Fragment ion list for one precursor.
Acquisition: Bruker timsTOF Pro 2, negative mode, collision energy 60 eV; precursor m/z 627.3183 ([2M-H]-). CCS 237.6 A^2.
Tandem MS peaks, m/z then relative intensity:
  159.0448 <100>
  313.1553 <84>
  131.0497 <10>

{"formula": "C18H22N2O3", "groups": "amide; lactam; phenol; benzene ring; piperidine", "smiles": "O=C1CC2(CCN(C(=O)C3CCc4cccc(O)c43)CC2)CN1"}
